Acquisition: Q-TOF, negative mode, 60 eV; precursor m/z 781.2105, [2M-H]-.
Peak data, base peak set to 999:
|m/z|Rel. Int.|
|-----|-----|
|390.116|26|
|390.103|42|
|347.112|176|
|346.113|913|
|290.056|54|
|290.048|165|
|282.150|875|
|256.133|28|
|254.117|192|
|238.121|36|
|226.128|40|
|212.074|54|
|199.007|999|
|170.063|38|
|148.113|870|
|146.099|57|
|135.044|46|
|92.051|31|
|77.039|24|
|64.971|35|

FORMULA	C19H21NO6S
FRAGMENTS	290.048 C14H12NO4S-, 199.007 C8H7O4S-, 148.113 C10H14N-
SMILES	c1ccc(C(=O)O)c(N(CCCC)S(=O)(=O)c2ccc3c(c2)OCCO3)c1
